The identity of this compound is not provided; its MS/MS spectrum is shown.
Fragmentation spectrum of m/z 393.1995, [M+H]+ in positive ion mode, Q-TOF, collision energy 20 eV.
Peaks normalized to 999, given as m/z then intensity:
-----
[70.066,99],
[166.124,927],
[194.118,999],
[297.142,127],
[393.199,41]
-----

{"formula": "C21H26F2N2O3", "name": "1-cyclopentanecarbonyl-N-[(1R,2S)-2-[4-(difluoromethoxy)phenyl]cyclopropyl]pyrrolidine-2-carboxamide", "smiles": "O=C(NC1CC1c1ccc(OC(F)F)cc1)C1CCCN1C(=O)C1CCCC1"}
